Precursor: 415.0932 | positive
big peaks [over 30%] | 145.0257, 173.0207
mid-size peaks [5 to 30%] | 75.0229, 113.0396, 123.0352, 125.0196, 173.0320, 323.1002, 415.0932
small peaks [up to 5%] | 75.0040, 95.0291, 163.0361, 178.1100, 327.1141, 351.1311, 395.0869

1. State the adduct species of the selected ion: [M+H]+
2. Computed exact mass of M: 414.0861
3. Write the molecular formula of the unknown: C18H17F3N2O4S
4. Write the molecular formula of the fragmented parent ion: C18H18F3N2O4S+
5. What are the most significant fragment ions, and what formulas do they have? 173.0207 C8H4F3O+, 145.0257 C7H4F3+, 75.0229 C6H3+
6. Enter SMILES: COc1ccc(N2CCCS2(=O)=O)cc1NC(=O)c1cccc(C(F)(F)F)c1
7. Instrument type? Orbitrap ID-X, MSn scans merged into one pseudo-MS2
8. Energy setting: stepped or merged NCE 20/30/40/60
